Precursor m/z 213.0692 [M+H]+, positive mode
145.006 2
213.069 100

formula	C9H12N2O2S
rdbe	5
smiles	O=C(O)c1csc(NC2CCCC2)n1
instrument	Orbitrap ID-X
collision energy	NCE 20%
